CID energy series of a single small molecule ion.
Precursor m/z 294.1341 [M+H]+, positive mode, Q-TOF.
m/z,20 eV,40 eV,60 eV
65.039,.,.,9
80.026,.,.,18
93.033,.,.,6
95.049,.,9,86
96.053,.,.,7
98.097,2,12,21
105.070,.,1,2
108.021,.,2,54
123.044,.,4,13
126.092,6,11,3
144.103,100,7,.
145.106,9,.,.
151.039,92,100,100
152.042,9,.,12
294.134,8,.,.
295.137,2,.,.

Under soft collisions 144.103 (C7H14NO2+) leads; under hard collisions 151.039 (C8H7O3+) leads.
Q: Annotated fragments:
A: 151.039 C8H7O3+; 144.103 C7H14NO2+; 126.092 C7H12NO+; 123.044 C7H7O2+; 108.021 C6H4O2+; 98.097 C6H12N+; 95.049 C6H7O+; 80.026 C5H4O+
Q: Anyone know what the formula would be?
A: C15H19NO5
Q: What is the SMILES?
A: Oc1cc(OC)ccc1C(=O)N1CC(C(=O)O)CCC1C
